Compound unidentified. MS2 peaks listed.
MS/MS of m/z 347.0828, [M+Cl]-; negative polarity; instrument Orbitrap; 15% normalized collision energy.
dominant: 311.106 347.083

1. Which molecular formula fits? C14H20N2O4S
2. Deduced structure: COc1ccccc1NC(=O)C1CCCN(S(C)(=O)=O)C1
